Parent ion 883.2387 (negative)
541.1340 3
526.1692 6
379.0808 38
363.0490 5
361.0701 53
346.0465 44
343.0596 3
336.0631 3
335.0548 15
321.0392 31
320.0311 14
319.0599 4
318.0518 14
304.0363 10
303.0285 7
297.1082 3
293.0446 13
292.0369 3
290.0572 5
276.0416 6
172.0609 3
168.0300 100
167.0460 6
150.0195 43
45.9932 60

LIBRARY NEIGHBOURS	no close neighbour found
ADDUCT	[M-H]-
FORMULA	C41H44N2O20
PRECURSOR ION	C41H43N2O20-
FRAGMENTS	379.0808 C21H15O7-, 361.0701 C21H13O6-, 45.9932 NO2-
SMILES	COc1cccc2c1C(=O)c1c(O)c3c(c(O)c1C2=O)CC(O)(C(C)=O)CC3OC1CC(NC(=O)OCc2ccc(OC3OC(CO)C(O)C(O)C3O)c([N+](=O)[O-])c2)C(O)C(C)O1
NAME	Daun02
INSTRUMENT	Orbitrap ID-X, MSn scans merged into one pseudo-MS2
COLLISION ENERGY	merged NCE 15/20/40/60
